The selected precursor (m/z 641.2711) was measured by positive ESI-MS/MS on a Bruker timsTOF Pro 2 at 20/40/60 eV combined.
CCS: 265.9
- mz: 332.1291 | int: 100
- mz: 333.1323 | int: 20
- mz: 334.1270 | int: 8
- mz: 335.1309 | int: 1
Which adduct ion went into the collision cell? [2M+Na]+. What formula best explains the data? C16H23NO3S. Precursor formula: C32H46N2NaO6S2+. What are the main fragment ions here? 332.1291 C16H23NNaO3S+. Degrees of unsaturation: 6.
